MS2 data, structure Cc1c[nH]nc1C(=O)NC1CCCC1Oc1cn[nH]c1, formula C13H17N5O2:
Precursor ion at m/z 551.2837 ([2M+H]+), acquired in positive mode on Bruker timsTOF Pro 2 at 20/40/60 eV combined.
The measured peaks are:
DOMINANT [> 30 %]: m/z 192.114 [C10H14N3O+] / 276.147 [C13H18N5O2+]
INTERMEDIATE [5–30 %]: m/z 84.081 [C5H10N+] / 109.041 [C5H5N2O+]
